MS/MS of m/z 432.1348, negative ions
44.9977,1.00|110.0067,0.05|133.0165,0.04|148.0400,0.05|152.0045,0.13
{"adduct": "[M+HCOO]-", "candidate_formulas": "C18H21N5O3S (+0.2 ppm), C12H27Cl2N7OS (-2.3 ppm), C12H22N9O2PS (+2.9 ppm), C14H20F2N7O2P (-4.7 ppm); 53 CHNOPSFCl formulas within 5 ppm", "formula": "C18H21N5O3S", "smiles": "N(CC)C(=O)Cn1cc(-c2csc(-c3ccc(OCC)c(OC)c3)n2)nn1", "instrument": "Orbitrap ID-X", "collision_energy": "60% (normalized)"}
